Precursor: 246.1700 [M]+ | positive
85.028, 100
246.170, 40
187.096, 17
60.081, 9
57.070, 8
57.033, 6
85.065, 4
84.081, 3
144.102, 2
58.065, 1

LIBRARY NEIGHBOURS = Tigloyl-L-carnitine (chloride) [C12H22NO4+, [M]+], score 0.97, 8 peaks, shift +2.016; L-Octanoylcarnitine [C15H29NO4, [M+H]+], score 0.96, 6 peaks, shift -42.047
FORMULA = C12H24NO4+
FRAGMENTS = 187.096 C9H15O4+; 85.028 C4H5O2+; 60.081 C3H10N+; 57.070 C4H9+; 57.033 C3H5O+
NAME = isovaleryl-l-carnitine
SMILES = [N+](C)(C)(C)CC(CC(=O)O)OC(=O)CC(C)C
REPORTED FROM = Panax ginseng
INSTRUMENT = Orbitrap ID-X, MSn scans merged into one pseudo-MS2
COLLISION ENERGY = NCE 20/30/40/60 merged
